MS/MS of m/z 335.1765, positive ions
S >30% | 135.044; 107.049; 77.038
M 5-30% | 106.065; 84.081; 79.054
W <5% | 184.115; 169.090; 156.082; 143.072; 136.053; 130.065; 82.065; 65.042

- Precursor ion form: [M+H]+
- Formulas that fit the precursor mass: C8H21F3N8O3 (+1.1 ppm), C21H22N2O2 (+3.3 ppm), C13H27ClN6S (-4.2 ppm); 38 CHNOPSFCl formulas within 10 ppm
- Provide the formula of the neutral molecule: C21H22N2O2
- What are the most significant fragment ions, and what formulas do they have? 135.044 C8H7O2+; 107.049 C7H7O+; 106.065 C7H8N+; 79.054 C6H7+; 77.038 C6H5+
- 2D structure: Cc1ccc(C(=O)N2CCC(c3cc4ccccc4[nH]3)CC2)c(O)c1
- Identity: 2-[4-(1H-indol-2-yl)piperidine-1-carbonyl]-5-methylphenol
- Which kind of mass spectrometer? Bruker timsTOF Pro 2
- Which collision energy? 60 eV
- Collision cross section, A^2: 180.4
